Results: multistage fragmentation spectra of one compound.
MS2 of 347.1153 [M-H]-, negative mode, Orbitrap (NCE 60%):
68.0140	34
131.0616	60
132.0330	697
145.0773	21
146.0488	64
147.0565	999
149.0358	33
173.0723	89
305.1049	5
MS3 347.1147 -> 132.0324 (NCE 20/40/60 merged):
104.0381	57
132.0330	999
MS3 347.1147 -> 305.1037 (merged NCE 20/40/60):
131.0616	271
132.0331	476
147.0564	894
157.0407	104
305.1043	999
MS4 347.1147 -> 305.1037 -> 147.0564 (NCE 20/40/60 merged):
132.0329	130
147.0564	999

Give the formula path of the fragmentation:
C19H15N4O3- -(C12H11N2O2)-> C7H4N2O-
C19H15N4O3- -(C2H2O)-> C17H13N4O2- -(C9H6N2O)-> C8H7N2O-
FORMULA	C19H16N4O3
SMILES	Cc1ccc(NC(=O)c2ccc3[nH]c(=O)n(C)c3c2)cc1-c1ncco1
